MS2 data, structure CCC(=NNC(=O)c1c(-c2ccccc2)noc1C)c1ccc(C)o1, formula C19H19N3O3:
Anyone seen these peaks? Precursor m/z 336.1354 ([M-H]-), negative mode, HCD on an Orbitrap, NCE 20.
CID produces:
| m/z | rel. int. | ion |
|---|---|---|
| 151.0868 | 13 | C8H11N2O- |
| 158.0606 | 9 | C10H8NO- |
| 200.0585 | 47 | C11H8N2O2- |
| 336.1354 | 100 | C19H18N3O3- |
